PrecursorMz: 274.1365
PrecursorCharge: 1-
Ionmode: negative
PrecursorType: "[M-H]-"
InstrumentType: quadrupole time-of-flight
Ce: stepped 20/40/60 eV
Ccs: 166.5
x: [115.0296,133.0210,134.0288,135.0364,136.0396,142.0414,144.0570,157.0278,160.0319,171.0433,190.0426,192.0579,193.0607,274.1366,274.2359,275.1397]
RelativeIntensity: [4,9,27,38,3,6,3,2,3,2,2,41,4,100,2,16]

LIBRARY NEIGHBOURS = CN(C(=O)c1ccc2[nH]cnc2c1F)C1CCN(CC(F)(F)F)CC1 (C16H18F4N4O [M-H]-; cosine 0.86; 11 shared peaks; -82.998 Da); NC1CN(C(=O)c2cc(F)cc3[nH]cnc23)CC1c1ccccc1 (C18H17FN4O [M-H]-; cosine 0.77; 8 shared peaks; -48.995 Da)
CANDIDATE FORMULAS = C17H22ClN (-1.1 ppm), C15H18FN3O (+1.4 ppm), C12H19F2N3O2 (-2.8 ppm), C14H23ClFNO (-5.2 ppm), C8H15F2N9 (+7.0 ppm); 12 CHNOPSFCl formulas within 10 ppm
FORMULA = C15H18FN3O
GROUPS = amide, benzene ring, imidazole, aryl fluoride
SMILES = CN(C(=O)c1ccc2[nH]cnc2c1F)C1(C)CCCC1
